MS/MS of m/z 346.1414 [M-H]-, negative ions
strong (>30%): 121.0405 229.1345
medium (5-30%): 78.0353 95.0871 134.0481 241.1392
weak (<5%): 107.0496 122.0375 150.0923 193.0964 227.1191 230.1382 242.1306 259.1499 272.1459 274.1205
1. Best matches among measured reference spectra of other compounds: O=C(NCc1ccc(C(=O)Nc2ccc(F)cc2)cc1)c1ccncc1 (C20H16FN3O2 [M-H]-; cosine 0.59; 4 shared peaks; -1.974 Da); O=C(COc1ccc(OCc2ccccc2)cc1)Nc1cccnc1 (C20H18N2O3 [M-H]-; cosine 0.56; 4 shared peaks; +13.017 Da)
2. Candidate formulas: C17H21N3O5 (+1.6 ppm), C15H23F2N3O2S (+2.2 ppm), C20H23F2NS (-9.4 ppm); 62 CHNOPSFCl formulas within 10 ppm
3. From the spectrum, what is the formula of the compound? C17H21N3O5
4. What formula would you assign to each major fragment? 274.1205 C14H16N3O3-; 229.1345 C14H17N2O-; 227.1191 C14H15N2O-; 193.0964 C10H13N2O2-; 150.0923 C9H12NO-; 121.0405 C6H5N2O-; 95.0871 C7H11-; 78.0353 C5H4N-
5. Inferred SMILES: NC(=O)C1CCOC1C1CCN(C(=O)c2ccc(C(=O)O)nc2)CC1
6. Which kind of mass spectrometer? Bruker timsTOF Pro 2
7. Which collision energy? 40 eV
8. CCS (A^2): 191.8
